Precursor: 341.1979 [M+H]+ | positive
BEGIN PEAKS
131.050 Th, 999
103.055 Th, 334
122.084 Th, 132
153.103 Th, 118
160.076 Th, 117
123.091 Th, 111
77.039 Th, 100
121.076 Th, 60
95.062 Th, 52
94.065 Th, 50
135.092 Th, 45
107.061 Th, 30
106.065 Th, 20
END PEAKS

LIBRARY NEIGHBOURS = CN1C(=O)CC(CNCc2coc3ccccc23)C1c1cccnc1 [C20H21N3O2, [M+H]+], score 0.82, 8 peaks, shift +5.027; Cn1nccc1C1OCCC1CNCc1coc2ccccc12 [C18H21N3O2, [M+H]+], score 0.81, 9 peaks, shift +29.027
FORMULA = C19H24N4O2
DIAGNOSTIC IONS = 77.039 = phenyl
SMILES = C1COC(c2ccnn2C)C1CNCc1ccc2c(c1)C(=O)NCC2
INSTRUMENT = Bruker timsTOF Pro 2
COLLISION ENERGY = 60 eV
CCS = 176.1
